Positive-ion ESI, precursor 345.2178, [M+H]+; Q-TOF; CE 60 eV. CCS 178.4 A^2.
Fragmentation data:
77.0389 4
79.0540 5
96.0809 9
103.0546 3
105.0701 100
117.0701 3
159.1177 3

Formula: C20H28N2O3
Fragments: 117.0701 C9H9+, 105.0701 C8H9+, 103.0546 C8H7+, 96.0809 C6H10N+, 79.0540 C6H7+, 77.0389 C6H5+
Smiles: Cc1ccccc1C1(C(=O)N2CCCC(O)(CC(N)=O)C2)CCCC1
